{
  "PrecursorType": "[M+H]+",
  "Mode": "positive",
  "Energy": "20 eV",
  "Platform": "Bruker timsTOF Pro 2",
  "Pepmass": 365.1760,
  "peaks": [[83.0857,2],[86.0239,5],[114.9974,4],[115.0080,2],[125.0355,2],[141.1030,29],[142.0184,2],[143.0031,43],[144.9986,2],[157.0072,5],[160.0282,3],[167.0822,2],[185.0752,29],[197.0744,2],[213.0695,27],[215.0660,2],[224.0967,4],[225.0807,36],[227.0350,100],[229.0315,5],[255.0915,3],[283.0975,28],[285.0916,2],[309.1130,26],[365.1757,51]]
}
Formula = C16H24N6O2S
Smiles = CC(C)(C)c1cc(NC(=O)CSc2nnnn2C2CCCCC2)on1
